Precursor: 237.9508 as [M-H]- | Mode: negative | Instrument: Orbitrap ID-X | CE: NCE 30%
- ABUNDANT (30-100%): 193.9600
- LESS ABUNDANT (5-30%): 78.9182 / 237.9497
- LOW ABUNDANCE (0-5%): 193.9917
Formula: C9H6BrNO2
Class: Indoles and derivatives
Groups: carboxylic acid; benzene ring; indole; aryl bromide
Smiles: O=C(O)c1c[nH]c2cc(Br)ccc12
